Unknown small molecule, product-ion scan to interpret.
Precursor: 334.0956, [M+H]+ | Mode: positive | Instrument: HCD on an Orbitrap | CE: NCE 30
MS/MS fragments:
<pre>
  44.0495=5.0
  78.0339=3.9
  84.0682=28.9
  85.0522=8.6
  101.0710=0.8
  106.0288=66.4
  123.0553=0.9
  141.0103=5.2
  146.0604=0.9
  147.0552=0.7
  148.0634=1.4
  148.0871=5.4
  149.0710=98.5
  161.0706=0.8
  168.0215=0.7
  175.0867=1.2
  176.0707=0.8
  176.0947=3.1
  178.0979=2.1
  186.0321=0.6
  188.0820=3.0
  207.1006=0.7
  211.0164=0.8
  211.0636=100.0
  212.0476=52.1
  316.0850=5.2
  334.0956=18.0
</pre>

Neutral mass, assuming [M+H]+: 334.0956 - 1.0073 = 333.0883 Da.
Formula: C16H16ClN3O3, +0.9 ppm, RDBE 10 (one of 35 candidates at 5 ppm).
Formulas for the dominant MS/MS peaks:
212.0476 C10H11ClNO2+, loss of C6H6N2O
211.0636 C10H12ClN2O+, loss of C6H5NO2
149.0710 C8H9N2O+, loss of C8H8ClNO2
148.0871 C8H10N3+, loss of C8H7ClO3
106.0288 C6H4NO+, loss of C10H13ClN2O2
85.0522 C4H7NO+, loss of C12H10ClN2O2
84.0682 C4H8N2+, loss of C12H9ClNO3
Product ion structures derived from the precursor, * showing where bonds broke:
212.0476 *CCNC(=O)COc1ccccc1Cl
149.0710 *CCNC(=O)c1cccnc1
106.0288 *C(=O)c1cccnc1
85.0522 *CCNC(=O)C*
In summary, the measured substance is O=C(COc1ccccc1Cl)NCCNC(=O)c1cccnc1, of composition C16H16ClN3O3.
